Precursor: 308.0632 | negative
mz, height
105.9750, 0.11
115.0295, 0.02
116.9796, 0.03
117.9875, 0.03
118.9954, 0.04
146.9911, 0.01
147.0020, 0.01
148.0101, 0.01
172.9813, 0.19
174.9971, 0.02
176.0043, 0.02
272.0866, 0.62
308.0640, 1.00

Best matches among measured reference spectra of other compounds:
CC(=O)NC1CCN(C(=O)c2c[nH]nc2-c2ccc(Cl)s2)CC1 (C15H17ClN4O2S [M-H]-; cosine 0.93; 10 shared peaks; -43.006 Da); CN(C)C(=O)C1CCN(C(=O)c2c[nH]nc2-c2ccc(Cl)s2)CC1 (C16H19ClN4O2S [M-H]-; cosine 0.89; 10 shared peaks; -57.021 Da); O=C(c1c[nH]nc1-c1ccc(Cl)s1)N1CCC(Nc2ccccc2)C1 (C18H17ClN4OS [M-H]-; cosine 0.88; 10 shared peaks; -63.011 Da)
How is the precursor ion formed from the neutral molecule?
[M-H]-
So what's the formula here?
C14H16ClN3OS
Which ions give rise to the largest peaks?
272.0866 C14H14N3OS-, 172.9813 C8HN2OS-
Which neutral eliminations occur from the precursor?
ClH (hydrogen chloride) to 272.0866
Elucidated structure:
CC1CCN(C(=O)c2c[nH]nc2-c2ccc(Cl)s2)CC1
Instrument:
Bruker timsTOF Pro 2
CE:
stepped 20/40/60 eV
Collision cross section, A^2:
171.4
